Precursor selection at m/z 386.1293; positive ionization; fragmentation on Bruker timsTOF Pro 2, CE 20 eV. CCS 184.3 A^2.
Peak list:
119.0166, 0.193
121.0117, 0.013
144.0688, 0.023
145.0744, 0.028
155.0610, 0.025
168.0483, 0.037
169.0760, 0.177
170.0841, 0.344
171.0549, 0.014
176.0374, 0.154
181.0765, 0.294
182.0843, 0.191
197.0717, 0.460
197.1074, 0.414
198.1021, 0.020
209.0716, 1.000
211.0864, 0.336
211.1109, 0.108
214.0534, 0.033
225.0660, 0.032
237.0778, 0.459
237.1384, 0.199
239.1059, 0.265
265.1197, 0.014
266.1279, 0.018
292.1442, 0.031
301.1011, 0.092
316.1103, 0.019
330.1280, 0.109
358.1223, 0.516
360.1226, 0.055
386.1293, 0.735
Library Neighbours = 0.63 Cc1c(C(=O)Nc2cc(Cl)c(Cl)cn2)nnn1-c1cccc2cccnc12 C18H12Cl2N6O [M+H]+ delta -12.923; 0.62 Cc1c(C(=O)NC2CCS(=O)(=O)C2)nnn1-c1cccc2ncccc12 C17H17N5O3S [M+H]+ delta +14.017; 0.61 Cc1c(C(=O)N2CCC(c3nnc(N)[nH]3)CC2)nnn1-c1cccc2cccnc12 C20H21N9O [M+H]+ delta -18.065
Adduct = [M+H]+
Formula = C18H19N5O3S
Fragments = 237.0778 C13H9N4O+, 176.0374 C6H10NO3S+, 119.0166 C4H7O2S+
Smiles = c12cccnc1c(-n1nnc(C(=O)N(C)C3CCS(=O)(=O)C3)c1C)ccc2
Name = N-(1,1-dioxo-1lambda6-thiolan-3-yl)-N,5-dimethyl-1-(quinolin-8-yl)-1H-1,2,3-triazole-4-carboxamide
